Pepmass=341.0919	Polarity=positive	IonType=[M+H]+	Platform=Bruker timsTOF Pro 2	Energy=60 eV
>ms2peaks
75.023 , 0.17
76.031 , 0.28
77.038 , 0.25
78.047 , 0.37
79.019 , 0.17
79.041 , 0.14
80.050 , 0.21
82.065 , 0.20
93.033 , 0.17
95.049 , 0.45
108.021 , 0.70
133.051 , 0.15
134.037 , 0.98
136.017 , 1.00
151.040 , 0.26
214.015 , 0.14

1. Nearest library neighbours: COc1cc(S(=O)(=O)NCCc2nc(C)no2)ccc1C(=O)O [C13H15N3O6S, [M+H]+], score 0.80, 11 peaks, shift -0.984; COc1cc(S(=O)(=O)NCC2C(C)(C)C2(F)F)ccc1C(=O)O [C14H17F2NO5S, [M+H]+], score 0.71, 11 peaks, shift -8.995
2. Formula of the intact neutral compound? C13H16N4O5S
3. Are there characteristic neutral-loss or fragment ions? 77.038 = phenyl
4. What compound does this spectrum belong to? 5-{[(1-ethyl-1H-1,2,3-triazol-4-yl)methyl]sulfamoyl}-2-methoxybenzoic acid
5. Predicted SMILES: C(=O)(O)c1cc(S(=O)(=O)NCc2cn(CC)nn2)ccc1OC
